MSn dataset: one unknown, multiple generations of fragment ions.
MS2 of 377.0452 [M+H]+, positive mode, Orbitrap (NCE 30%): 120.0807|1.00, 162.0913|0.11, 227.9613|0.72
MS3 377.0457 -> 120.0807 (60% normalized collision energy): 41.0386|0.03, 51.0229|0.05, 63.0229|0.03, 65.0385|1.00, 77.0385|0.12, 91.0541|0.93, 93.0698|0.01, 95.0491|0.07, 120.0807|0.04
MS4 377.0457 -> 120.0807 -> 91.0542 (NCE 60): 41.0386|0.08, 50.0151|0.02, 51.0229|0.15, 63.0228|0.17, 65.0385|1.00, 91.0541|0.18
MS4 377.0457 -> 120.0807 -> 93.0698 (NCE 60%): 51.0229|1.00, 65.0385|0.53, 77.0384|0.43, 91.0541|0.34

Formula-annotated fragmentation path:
C18H15Cl2N2O3+ -(C10H5Cl2NO3)-> C8H10N+ -(CH3N)-> C7H7+
C18H15Cl2N2O3+ -(C10H5Cl2NO3)-> C8H10N+ -(CHN)-> C7H9+
Q: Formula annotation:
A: C18H14Cl2N2O3
Q: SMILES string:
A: CC(=O)N(CN1C(=O)c2cc(Cl)c(Cl)cc2C1=O)c1ccccc1C
